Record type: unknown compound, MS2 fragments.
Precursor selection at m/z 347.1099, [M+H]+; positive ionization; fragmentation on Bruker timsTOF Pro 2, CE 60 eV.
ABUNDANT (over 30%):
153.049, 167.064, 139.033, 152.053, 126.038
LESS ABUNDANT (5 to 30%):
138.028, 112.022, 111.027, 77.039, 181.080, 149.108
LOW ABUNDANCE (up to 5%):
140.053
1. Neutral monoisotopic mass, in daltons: 346.1021
2. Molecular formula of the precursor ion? C14H23N2O4S2+
3. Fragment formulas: 181.080 C9H13N2S+, 167.064 C8H11N2S+, 153.049 C7H9N2S+, 152.053 C8H10NS+, 139.033 C6H7N2S+, 126.038 C6H8NS+, 112.022 C5H6NS+, 111.027 C6H7S+
4. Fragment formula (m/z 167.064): C8H11N2S+
5. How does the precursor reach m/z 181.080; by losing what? C5H10O4S
6. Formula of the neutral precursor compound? C14H22N2O4S2
7. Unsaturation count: 5
8. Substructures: ester; methoxy; sulfonamide; thiazole
9. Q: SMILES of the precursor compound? COC(=O)C(C)CS(=O)(=O)N(C)C1CCCc2nc(C)sc21
10. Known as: methyl 2-methyl-3-[methyl(2-methyl-4,5,6,7-tetrahydro-1,3-benzothiazol-7-yl)sulfamoyl]propanoate
